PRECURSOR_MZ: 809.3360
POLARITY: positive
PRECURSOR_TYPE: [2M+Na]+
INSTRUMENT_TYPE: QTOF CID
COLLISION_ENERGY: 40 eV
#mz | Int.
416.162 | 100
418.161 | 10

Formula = C19H27N3O4S
